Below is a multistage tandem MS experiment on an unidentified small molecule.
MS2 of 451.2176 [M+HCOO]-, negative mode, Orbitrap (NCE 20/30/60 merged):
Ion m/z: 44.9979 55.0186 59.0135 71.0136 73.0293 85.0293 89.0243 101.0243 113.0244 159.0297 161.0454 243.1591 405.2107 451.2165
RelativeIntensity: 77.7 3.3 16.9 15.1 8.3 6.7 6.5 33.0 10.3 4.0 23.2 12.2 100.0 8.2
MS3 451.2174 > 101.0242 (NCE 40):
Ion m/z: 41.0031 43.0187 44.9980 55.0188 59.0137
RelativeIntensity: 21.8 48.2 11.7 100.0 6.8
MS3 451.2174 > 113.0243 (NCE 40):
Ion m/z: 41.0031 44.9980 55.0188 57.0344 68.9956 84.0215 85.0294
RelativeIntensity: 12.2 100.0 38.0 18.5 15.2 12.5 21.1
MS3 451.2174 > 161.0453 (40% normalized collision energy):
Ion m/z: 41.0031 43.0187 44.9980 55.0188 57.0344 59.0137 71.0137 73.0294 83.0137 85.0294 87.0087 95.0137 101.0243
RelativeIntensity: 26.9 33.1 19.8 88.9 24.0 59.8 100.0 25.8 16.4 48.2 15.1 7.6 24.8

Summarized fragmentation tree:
C20H35O11- -(C16H30O8)-> C4H5O3-
C20H35O11- -(C15H30O8)-> C5H5O3-
C20H35O11- -(C14H26O6)-> C6H9O5-
Formula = C19H34O9
Smiles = OCC1OC(OC2CC(C)(C)C(O)(C=CC(C)O)C(C)C2O)C(O)C(O)C1O
